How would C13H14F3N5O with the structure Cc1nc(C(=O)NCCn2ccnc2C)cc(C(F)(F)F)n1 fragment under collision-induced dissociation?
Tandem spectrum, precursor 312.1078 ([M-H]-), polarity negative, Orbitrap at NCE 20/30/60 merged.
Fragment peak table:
[81.0452, 1.00]
[312.1066, 0.99]
[161.0323, 0.59]
[99.9998, 0.40]
[120.0060, 0.19]
[230.0535, 0.10]
[179.0428, 0.09]
[134.0216, 0.07]
[41.9980, 0.05]
[68.9952, 0.04]
[91.0295, 0.03]
[50.0031, 0.03]
